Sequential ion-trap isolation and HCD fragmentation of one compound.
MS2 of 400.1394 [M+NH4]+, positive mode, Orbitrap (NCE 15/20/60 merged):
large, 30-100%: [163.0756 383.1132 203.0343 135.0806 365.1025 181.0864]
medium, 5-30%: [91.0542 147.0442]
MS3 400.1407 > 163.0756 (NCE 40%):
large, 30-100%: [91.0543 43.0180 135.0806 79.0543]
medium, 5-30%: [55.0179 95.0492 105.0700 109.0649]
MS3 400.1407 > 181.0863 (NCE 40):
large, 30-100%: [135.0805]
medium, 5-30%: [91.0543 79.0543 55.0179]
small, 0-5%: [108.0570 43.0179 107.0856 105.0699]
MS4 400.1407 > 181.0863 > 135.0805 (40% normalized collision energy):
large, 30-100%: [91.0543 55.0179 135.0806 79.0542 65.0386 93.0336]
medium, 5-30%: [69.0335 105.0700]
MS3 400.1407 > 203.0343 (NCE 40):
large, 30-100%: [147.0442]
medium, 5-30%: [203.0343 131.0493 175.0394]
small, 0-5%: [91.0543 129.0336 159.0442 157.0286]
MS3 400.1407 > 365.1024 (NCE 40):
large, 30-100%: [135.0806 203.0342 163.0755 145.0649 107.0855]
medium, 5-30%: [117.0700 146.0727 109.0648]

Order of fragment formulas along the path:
C21H22NO7+ -(C11H11NO5)-> C10H11O2+
C21H22NO7+ -(C11H9NO4)-> C10H13O3+ -(CH2O2)-> C9H11O+
C21H22NO7+ -(C10H15NO3)-> C11H7O4+
C21H22NO7+ -(H5NO)-> C21H17O6+
{"formula": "C21H18O7", "smiles": "CC1=CC(CC2(C)OC2COc2c3occc3cc3ccc(=O)oc23)OC1=O", "name": "2',3'-Epoxyindicolactone"}
